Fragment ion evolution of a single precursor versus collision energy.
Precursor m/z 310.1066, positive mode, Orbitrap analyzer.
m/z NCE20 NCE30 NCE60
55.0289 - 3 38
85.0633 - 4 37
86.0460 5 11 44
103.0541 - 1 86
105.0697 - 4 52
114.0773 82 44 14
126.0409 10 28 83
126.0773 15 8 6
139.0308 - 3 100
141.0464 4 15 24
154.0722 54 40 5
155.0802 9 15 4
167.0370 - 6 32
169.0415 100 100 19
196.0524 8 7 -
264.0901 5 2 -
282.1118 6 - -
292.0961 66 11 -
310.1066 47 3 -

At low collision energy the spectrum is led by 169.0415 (C9H10ClO+); at high energy, 139.0308 (C8H8Cl+) takes over.
ADDUCT	[M+H]+
FRAGMENTS	292.0961 C13H15ClN5O+, 169.0415 C9H10ClO+, 155.0802 C5H9N5O+, 154.0722 C5H8N5O+, 141.0464 C8H10Cl+, 139.0308 C8H8Cl+, 126.0773 C4H8N5+, 126.0409 C3H4N5O+
FORMULA	C13H16ClN5O2
SMILES	CCn1nnc(NC(=O)COc2cc(C)c(Cl)c(C)c2)n1
